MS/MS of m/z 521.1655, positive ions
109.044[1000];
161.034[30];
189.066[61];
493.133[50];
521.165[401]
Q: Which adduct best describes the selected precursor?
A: [M+H]+
Q: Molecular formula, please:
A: C27H25FN4O4S
Q: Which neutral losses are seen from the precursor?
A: C2H4 (ethylene) to 493.133
Q: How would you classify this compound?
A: Benzenoids > Benzene and substituted derivatives > Benzoic acids and derivatives
Q: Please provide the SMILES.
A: CCOC(=O)c1ccc(-n2cc(Cc3cnc(OCC)nc3)c(=O)nc2SCc2ccc(F)cc2)cc1
Q: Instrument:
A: Orbitrap ID-X
Q: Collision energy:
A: NCE 20
